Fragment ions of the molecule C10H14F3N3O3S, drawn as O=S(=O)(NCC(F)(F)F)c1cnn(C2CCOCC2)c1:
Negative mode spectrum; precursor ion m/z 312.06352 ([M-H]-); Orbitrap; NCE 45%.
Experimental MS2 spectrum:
63.96190 13 O2S-
67.02956 38 C3H3N2-
68.99519 61 CF3-
93.04558 7 C5H5N2-
151.08693 100
215.04897 27 C8H11N2O3S-
